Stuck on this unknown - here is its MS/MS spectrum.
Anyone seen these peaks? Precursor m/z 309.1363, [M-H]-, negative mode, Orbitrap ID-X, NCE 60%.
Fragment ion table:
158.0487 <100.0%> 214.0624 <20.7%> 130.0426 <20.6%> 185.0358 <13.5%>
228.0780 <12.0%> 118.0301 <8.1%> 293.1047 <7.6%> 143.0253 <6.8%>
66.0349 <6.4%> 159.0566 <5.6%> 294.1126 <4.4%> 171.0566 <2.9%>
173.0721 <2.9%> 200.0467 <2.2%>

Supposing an [M-H]- ion, M works out to 309.1363 + 1.0073 = 310.1436 Da.
Mass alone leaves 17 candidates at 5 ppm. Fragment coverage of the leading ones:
C9H20ClFN8O +1.0 ppm, 90%
C8H20FN8O2P +1.6 ppm, 93%
C14H19FN4O3 -1.7 ppm, 72%
C17H18N4O2 +1.9 ppm, 100%
Formula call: C17H18N4O2 | +1.9 ppm | RDBE 11
Main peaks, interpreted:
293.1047 C16H13N4O2-, loss of CH4
228.0780 C12H10N3O2-, loss of C5H7N
214.0624 C11H8N3O2-, loss of C6H9N
185.0358 C10H5N2O2-, loss of C7H12N2
158.0487 C9H6N2O-, loss of C8H11N2O
118.0301 C7H4NO-, loss of C10H13N3O
66.0349 C4H4N-, loss of C13H13N3O2
Each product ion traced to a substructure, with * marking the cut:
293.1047 *Oc1ccc(-c2[nH]ncc2C(=O)NCCn2cccc2)cc1
228.0780 *CNC(=O)c1cn[nH]c1-c1ccc(OC)cc1
214.0624 *NC(=O)c1cn[nH]c1-c1ccc(OC)cc1
185.0358 *Oc1ccc(-c2[nH]ncc2C(*)=O)cc1
The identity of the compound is COc1ccc(-c2[nH]ncc2C(=O)NCCn2cccc2)cc1, formula C17H18N4O2.
